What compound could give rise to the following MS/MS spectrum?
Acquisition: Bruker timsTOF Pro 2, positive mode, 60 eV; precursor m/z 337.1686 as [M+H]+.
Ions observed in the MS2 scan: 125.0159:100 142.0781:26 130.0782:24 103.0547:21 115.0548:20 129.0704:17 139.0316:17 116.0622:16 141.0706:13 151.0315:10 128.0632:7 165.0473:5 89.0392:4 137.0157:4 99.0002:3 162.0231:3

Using [M+H]+, the arithmetic 337.1686 - 1.0073 gives 336.1613 Da for M.
Mass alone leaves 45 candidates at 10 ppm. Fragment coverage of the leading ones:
C18H25ClN2O2 +2.6 ppm, 100%
C17H25N2O3P +3.1 ppm, 100%
C16H21FN4O3 +4.6 ppm, 100%
C23H25Cl -9.4 ppm, 100%
Explained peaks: C18H25ClN2O2 ties C23H25Cl. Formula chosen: C18H25ClN2O2 (+2.6 ppm, RDBE 7).
The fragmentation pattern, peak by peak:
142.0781 C11H10+, loss of C7H16ClN2O2
139.0316 C8H8Cl+, loss of C10H18N2O2
130.0782 C10H10+, loss of C8H16ClN2O2
129.0704 C10H9+, loss of C8H17ClN2O2
125.0159 C7H6Cl+, loss of C11H20N2O2; chlorobenzyl
115.0548 C9H7+, loss of C9H19ClN2O2
103.0547 C8H7+, loss of C10H19ClN2O2
Best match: CNCC1CCN(C(=O)C2(c3ccccc3Cl)CCOCC2)C1 [C18H25ClN2O2]
